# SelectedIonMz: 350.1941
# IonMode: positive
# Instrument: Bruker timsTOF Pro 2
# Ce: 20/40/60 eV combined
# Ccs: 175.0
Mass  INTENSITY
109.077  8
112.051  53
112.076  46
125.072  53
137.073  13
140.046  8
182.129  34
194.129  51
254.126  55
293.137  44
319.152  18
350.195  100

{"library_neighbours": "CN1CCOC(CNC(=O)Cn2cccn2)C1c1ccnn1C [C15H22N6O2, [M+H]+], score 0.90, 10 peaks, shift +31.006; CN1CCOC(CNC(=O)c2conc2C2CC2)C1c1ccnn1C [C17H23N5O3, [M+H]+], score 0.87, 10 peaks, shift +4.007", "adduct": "[M+H]+", "neutral_mass": "349.1862", "candidate_formulas": "C15H23N7O3 (+1.7 ppm), C14H27F4NO4 (-2.3 ppm), C9H25F2N7O5 (-4.9 ppm), C20H31NS2 (-8.5 ppm), C16H28FNO6 (-9.3 ppm); 33 CHNOPSFCl formulas within 10 ppm", "formula": "C15H23N7O3", "smiles": "CN1CCOC(CNC(=O)Cn2ncn(C)c2=O)C1c1ccnn1C"}
